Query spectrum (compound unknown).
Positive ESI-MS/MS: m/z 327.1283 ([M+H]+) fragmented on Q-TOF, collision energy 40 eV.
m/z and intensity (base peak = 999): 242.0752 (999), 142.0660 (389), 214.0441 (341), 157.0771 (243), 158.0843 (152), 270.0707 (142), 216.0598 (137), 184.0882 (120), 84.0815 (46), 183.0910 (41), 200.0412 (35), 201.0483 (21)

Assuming [M+H]+, subtracting the adduct gives 327.1283 - 1.0073 = 326.1210 Da for the neutral.
Of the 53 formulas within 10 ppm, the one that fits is C17H18N4OS (+2.7 ppm, RDBE 11).
Interpreting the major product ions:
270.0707 C14H12N3OS+, loss of C3H7N
242.0752 C13H12N3S+, loss of C4H7NO
216.0598 C11H10N3S+, loss of C6H9NO
214.0441 C11H8N3S+, loss of C6H11NO
184.0882 C11H10N3+, loss of C6H9NOS
Bond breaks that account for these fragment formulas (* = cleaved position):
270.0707 *C(=O)C(C)Sc1nnc2cc(C)c3ccccc3n12
242.0752 *C(C)Sc1nnc2cc(C)c3ccccc3n12
216.0598 *Sc1nnc2cc(C)c3ccccc3n12
214.0441 *Sc1nnc2cc(C)c3ccccc3n12
Annotated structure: N-cyclopropyl-2-({5-methyl-[1,2,4]triazolo[4,3-a]quinolin-1-yl}sulfanyl)propanamide (C17H18N4OS), c1ccc2c(C)cc3nnc(SC(C)C(=O)NC4CC4)n3c2c1
